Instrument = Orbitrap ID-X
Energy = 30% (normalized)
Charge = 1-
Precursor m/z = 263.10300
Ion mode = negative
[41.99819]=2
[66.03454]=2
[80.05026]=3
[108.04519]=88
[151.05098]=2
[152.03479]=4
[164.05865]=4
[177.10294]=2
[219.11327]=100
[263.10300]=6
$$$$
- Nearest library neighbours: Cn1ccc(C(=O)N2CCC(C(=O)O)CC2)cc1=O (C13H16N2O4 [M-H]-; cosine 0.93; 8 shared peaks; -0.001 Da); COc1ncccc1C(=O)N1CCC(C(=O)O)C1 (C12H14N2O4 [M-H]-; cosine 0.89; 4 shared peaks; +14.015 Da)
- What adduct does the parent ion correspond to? [M-H]-
- Neutral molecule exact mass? 264.1110
- Formula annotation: C13H16N2O4
- Main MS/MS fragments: 219.11327 C12H15N2O2-; 164.05865 C8H8N2O2-; 108.04519 C6H6NO-; 80.05026 C5H6N-
- What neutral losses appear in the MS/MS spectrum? CO2 (carbon dioxide) to 219.11327
- Which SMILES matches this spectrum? Cn1ccc(C(=O)N2CCCC(C(=O)O)C2)cc1=O
- Proper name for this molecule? 1-(1-methyl-2-oxo-1,2-dihydropyridine-4-carbonyl)piperidine-3-carboxylic acid
